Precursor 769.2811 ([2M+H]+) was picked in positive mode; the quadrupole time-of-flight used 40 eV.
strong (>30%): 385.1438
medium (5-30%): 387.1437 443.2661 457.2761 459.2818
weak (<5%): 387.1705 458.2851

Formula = C20H21ClN4O2
